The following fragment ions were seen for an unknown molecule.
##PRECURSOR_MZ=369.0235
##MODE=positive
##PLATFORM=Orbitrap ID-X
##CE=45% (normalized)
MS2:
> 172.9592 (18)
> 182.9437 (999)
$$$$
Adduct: [M+H]+
Precursor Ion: C18H14BrN2O2+
Fragments: 182.9437 C7H4BrO+
Formula: C18H13BrN2O2
Groups: amide, benzene ring, aryl bromide
Smiles: O=C(c1ccc(Br)cc1)N1CCc2cc(-c3ccno3)ccc21
Name: 1-(4-BROMOBENZOYL)-5-(1,2-OXAZOL-5-YL)-2,3-DIHYDRO-1H-INDOLE
